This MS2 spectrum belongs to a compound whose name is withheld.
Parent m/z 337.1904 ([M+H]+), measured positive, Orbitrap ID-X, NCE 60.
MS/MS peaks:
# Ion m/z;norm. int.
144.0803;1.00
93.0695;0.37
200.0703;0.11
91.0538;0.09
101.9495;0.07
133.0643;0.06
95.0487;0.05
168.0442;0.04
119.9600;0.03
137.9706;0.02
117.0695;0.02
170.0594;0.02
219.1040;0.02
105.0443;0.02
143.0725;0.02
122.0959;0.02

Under [M+H]+, neutral M equals 337.1904 - 1.0073 = 336.1831 Da.
Considering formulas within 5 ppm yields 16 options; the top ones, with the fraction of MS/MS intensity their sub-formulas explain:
C16H25ClN6 +0.6 ppm, 80%
C21H24N2O2 -1.9 ppm, 93%
C14H21FN8O +2.6 ppm, 86%
C14H24N8S -4.0 ppm, 84%
C8H23F3N8O3 -4.2 ppm, 51%
Fragment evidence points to C21H24N2O2; deviation -1.9 ppm, 11 rings plus double bonds.
Product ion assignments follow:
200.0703 C12H10NO2+, loss of C9H15N
168.0442 C11H6NO+, loss of C10H19NO
144.0803 C10H10N+, loss of C11H15NO2
93.0695 C7H9+, loss of C14H16N2O2
91.0538 C7H7+, loss of C14H18N2O2
Substructure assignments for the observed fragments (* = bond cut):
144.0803 *CCc1c(*)[nH]c2ccccc12
Identify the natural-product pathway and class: Alkaloids / Tryptophan alkaloids
Most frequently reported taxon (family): Apocynaceae
The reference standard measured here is Catharanthine, C21H24N2O2, CCC1=CC2CN3CCc4c([nH]c5ccccc45)C(C(=O)OC)(C2)C13.
